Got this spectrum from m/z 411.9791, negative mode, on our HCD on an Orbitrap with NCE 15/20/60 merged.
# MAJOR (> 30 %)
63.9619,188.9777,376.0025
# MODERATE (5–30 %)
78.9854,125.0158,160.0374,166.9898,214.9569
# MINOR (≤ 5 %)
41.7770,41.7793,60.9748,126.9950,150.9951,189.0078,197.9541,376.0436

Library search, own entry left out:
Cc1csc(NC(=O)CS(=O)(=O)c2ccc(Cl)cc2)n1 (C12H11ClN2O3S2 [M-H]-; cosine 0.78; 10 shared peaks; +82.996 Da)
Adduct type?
[M+Cl]-
Possible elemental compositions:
C15H11ClF3NO3S (-0.9 ppm), C10H8F5N3O5S (-2.1 ppm), C9H11Cl2F2N5O5 (-2.2 ppm); 85 CHNOPSFCl formulas within 5 ppm
Formula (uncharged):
C15H11ClF3NO3S
Precursor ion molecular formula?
C15H11Cl2F3NO3S-
Major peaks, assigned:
376.0025 C15H10ClF3NO3S-; 214.9569 C8H4ClO3S-; 188.9777 C7H6ClO2S-; 160.0374 C7H5F3N-; 78.9854 CH3O2S-; 63.9619 O2S-
Substructure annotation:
amide; sulfone; benzene ring; trifluoromethyl; aryl chloride
What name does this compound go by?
2-(4-chlorobenzenesulfonyl)-N-[4-(trifluoromethyl)phenyl]acetamide
Top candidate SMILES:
O=C(CS(=O)(=O)c1ccc(Cl)cc1)Nc1ccc(C(F)(F)F)cc1
